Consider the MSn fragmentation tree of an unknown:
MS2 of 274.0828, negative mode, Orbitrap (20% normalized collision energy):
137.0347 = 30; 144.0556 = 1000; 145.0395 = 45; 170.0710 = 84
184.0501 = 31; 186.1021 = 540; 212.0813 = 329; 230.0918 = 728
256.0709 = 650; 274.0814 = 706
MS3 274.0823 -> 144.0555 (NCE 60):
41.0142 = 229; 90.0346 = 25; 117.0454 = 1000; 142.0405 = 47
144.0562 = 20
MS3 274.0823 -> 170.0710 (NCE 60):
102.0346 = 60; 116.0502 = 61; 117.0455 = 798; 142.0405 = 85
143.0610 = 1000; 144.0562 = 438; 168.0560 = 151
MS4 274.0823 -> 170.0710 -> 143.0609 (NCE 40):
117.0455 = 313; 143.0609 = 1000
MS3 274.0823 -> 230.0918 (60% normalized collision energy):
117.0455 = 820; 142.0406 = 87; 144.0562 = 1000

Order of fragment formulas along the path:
C13H12N3O4- -(CO2)-> C12H12N3O2-
Which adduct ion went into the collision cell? [M-H]-. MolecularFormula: C13H13N3O4. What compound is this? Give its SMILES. O=C(O)CCC(Nc1ncnc2ccccc12)C(=O)O.
